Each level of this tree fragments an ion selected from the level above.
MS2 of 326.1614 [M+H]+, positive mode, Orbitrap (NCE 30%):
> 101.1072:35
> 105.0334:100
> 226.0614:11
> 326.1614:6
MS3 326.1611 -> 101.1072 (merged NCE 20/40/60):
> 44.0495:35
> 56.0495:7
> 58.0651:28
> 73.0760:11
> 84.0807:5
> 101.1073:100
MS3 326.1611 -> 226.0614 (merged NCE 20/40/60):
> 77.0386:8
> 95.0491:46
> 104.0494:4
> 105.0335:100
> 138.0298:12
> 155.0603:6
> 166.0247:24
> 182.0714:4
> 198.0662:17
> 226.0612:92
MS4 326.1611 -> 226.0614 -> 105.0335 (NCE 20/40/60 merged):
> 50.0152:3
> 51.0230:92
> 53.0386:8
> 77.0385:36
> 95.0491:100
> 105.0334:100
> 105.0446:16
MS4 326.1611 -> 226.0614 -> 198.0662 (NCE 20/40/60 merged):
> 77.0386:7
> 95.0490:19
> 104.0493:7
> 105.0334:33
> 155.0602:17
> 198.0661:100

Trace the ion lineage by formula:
C17H20N5O2+ -(C12H7N3O2)-> C5H13N2+
{"formula": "C17H19N5O2", "smiles": "Nc1nccnc1C(=O)N1CCCN(C(=O)c2ccccc2)CC1"}
